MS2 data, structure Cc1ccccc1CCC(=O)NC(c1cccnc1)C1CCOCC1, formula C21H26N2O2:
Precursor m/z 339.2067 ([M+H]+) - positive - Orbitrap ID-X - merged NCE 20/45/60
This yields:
# abundant, 30-100%
176.1070 [C11H14NO+],339.2064 [C21H27N2O2+]
# less abundant, 5-30%
92.0491 [C6H6N+],105.0695 [C8H9+],107.0600 [C6H7N2+],119.0852 [C9H11+],146.0961 [C10H12N+],193.1333 [C11H17N2O+]
